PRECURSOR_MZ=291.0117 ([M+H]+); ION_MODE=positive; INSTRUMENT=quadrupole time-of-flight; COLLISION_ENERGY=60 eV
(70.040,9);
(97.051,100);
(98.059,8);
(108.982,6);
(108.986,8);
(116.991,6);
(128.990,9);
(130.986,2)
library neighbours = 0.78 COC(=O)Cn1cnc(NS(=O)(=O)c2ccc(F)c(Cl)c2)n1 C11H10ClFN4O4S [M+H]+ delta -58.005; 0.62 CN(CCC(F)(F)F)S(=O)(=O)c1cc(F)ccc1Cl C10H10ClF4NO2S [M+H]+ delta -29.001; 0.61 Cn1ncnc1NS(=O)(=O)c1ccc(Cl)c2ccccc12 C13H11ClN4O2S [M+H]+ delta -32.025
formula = C9H8ClFN4O2S
smiles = Cn1ncnc1NS(=O)(=O)c1ccc(F)cc1Cl
